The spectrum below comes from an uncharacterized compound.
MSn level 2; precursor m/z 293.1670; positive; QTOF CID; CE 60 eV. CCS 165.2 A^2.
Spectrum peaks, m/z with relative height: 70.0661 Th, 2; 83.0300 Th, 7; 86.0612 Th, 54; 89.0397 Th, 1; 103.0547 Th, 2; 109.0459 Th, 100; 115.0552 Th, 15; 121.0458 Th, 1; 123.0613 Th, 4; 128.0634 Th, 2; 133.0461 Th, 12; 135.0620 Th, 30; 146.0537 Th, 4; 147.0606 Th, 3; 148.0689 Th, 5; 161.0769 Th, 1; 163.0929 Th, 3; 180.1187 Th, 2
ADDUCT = [M+H]+
FORMULA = C16H21FN2O2
SMILES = O=C(C1CNCCO1)N1CCCC1Cc1cccc(F)c1
NAME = 2-{2-[(3-fluorophenyl)methyl]pyrrolidine-1-carbonyl}morpholine
